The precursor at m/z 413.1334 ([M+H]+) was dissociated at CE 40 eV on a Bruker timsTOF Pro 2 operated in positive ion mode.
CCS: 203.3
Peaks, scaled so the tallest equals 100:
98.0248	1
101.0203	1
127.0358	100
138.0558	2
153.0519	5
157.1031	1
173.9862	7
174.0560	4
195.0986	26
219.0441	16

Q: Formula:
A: C19H22F2N2O4S
Q: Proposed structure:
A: CN(C)S(=O)(=O)c1ccc(C(=O)NC2(c3ccc(F)cc3F)CCCCC2)o1
Q: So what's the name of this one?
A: N-[1-(2,4-difluorophenyl)cyclohexyl]-5-(dimethylsulfamoyl)furan-2-carboxamide
